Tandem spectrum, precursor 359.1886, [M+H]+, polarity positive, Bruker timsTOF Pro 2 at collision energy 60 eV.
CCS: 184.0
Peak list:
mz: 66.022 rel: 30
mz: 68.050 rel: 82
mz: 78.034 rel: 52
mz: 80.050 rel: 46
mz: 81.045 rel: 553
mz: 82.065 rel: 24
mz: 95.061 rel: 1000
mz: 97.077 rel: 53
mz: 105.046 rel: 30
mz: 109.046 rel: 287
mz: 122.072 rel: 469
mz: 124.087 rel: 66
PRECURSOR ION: C19H24FN4O2+
FRAGMENTS: 124.087 C6H10N3+, 109.046 C7H6F+, 68.050 C4H6N+
FORMULA: C19H23FN4O2
SMILES: CNc1nc(C)cc(C(=O)N2CCC(CO)(Cc3ccc(F)cc3)C2)n1
